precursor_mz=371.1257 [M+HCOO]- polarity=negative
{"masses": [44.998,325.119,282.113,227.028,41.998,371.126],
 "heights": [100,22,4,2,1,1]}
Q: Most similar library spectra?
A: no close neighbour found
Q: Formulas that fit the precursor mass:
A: C21H17F3 (-2.3 ppm), C18H18N2O4 (+2.6 ppm), C10H22N4O6S (+4.6 ppm); 23 CHNOPSFCl formulas within 5 ppm
Q: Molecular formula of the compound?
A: C18H18N2O4
Q: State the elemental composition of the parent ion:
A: C19H19N2O6-
Q: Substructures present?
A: amide, benzene ring
Q: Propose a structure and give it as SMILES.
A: C(=O)(NCC1CCCO1)c1cc2c(=O)oc3ccccc3c2n1C
Q: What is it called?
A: 1-METHYL-4-OXO-N-[(OXOLAN-2-YL)METHYL]-1H,4H-CHROMENO[4,3-B]PYRROLE-2-CARBOXAMIDE
Q: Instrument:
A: Orbitrap ID-X
Q: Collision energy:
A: NCE 15%
